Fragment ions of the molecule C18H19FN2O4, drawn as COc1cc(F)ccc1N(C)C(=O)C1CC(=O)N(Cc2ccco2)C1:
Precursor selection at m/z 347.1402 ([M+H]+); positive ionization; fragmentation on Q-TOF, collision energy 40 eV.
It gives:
81.033|1000
156.082|201
162.070|174
167.038|55
182.062|59
222.088|49
222.094|172
250.087|798
